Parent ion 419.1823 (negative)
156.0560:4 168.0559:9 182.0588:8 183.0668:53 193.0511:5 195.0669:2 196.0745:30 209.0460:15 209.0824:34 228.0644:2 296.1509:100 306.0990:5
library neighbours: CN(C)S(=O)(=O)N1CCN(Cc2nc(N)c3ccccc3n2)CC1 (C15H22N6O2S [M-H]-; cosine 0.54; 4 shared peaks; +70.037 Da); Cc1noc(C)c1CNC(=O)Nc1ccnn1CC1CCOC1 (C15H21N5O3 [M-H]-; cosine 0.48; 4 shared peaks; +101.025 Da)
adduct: [M-H]-
candidate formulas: C21H34ClFO3S (-1.3 ppm), C16H29ClN6O5 (+1.9 ppm), C14H34ClFN6OS2 (-2.9 ppm), C22H24N6O3 (-3.4 ppm); 75 CHNOPSFCl formulas within 5 ppm
formula: C22H24N6O3
smiles: Nc1c(C(=O)NCc2ccco2)c2nc3ccccc3nc2n1CCN1CCOCC1
instrument: Orbitrap ID-X
collision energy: NCE 60
